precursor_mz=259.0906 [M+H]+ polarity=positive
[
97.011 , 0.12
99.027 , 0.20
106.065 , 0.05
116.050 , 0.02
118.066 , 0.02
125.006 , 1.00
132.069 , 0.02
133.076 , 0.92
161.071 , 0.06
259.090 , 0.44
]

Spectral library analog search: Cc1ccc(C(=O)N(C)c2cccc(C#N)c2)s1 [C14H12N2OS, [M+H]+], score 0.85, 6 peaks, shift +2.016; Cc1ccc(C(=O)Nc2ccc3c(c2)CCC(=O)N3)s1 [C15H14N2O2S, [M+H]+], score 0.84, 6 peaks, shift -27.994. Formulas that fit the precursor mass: C8H13F3N2O4 (+2.3 ppm), C14H14N2OS (+2.5 ppm), C19H11F (-4.5 ppm); 27 CHNOPSFCl formulas within 10 ppm. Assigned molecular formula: C14H14N2OS. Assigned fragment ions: 161.071 C9H9N2O+; 133.076 C8H9N2+; 125.006 C6H5OS+; 106.065 C7H8N+; 99.027 C5H7S+; 97.011 C5H5S+. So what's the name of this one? N-(2,3-dihydro-1H-indol-5-yl)-5-methylthiophene-2-carboxamide. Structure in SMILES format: Cc1ccc(C(=O)Nc2ccc3c(c2)CCN3)s1. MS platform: Bruker timsTOF Pro 2. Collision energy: stepped 20/40/60 eV. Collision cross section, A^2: 160.8.
